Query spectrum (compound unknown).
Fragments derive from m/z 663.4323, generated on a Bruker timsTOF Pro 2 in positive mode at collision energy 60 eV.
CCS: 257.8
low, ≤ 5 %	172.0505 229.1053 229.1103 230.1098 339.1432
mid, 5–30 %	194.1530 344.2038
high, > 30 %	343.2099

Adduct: [2M+Na]+
Formula: C17H28N4O2
Smiles: CCC1(CC)C(OC)CC1N(C)C(=O)NCc1ccnc(C)n1
